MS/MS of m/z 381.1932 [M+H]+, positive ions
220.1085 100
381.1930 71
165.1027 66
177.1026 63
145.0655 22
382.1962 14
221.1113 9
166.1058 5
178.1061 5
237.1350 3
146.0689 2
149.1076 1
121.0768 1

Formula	C21H24N4O3
Fragments	220.1085 C11H14N3O2+; 177.1026 C10H13N2O+; 165.1027 C9H13N2O+; 145.0655 C10H9O+
Smiles	CC(NC(=O)NCc1cccnc1N1CCOCC1)c1cc2ccccc2o1
Instrument	Bruker timsTOF Pro 2
Collision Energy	20 eV
Ccs	186.4
